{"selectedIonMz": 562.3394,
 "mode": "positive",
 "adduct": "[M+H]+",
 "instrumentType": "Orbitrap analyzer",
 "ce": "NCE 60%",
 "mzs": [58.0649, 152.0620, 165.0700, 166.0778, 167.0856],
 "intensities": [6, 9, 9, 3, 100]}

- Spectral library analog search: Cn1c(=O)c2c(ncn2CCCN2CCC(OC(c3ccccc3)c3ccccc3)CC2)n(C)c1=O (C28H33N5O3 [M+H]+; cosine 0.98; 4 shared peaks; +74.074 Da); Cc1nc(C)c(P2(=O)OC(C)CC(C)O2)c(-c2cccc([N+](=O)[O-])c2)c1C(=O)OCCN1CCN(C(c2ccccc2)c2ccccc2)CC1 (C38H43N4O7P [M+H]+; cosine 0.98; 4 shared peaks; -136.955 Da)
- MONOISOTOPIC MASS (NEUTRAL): 561.3315
- Formula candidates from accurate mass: C32H43N5O4 (+1.1 ppm), C30H48FN5S2 (-2.5 ppm), C24H45ClF5N7 (-4.3 ppm); 91 CHNOPSFCl formulas within 5 ppm
- MolecularFormula: C32H43N5O4
- Structure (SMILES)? CC(C)CC(=O)N1CCC2CCC(C(=O)NC(c3ccccc3)c3ccccc3)N2C(=O)C(NC(=O)C(C)NC)C1
